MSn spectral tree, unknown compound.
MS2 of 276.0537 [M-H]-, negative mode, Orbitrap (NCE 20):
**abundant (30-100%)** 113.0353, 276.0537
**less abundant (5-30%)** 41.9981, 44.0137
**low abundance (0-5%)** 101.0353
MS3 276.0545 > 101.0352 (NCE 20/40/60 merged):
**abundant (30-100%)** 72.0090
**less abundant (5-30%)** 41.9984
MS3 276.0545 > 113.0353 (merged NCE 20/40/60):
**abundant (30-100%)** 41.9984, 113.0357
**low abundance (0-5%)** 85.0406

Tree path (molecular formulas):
C13H11ClN3O2- -(C10H6ClN)-> C3H5N2O2-
C13H11ClN3O2- -(C9H6ClN)-> C4H5N2O2-
Q: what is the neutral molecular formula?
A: C13H12ClN3O2
Q: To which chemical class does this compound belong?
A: Organoheterocyclic compounds > Azolidines > Imidazolidines
Q: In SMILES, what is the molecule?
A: CN1C(=O)NC(Cc2c[nH]c3c(Cl)cccc23)C1=O
Q: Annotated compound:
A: Necrostatin 2
